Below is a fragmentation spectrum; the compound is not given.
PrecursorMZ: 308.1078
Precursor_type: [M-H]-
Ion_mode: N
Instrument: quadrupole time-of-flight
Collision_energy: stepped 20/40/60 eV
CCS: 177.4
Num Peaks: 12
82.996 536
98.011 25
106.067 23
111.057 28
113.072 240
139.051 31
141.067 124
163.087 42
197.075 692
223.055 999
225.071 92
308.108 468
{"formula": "C14H19N3O3S", "smiles": "C=CCNC(=O)C(=O)NCC(=O)NC(CC)c1cccs1"}
